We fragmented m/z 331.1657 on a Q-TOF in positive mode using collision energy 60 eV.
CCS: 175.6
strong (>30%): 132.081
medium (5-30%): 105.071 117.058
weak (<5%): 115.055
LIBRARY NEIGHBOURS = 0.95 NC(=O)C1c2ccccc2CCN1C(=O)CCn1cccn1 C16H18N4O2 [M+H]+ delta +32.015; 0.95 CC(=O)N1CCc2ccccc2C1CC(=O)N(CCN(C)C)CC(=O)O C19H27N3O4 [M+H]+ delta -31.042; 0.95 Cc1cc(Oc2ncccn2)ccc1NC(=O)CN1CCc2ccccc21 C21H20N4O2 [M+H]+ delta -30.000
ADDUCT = [M+H]+
CANDIDATE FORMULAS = C18H22N2O4 (+1.4 ppm), C11H27FN4O2S2 (+7.5 ppm), C12H27ClN2O6 (+8.1 ppm), C13H20F2N6O2 (-9.6 ppm); 47 CHNOPSFCl formulas within 10 ppm
FORMULA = C18H22N2O4
FRAGMENTS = 132.081 C9H10N+, 117.058 C8H7N+, 105.071 C8H9+
SMILES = O=C(CC1c2ccccc2CCN1C(C)=O)N(CC(=O)O)C1CC1
